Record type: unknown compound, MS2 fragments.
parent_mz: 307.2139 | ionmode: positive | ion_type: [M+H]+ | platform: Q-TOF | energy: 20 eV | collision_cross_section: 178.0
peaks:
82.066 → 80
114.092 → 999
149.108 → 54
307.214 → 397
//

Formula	C16H26N4O2
Smiles	COC1CC(C(=O)NCc2ccn(C3CCCC3)n2)N(C)C1
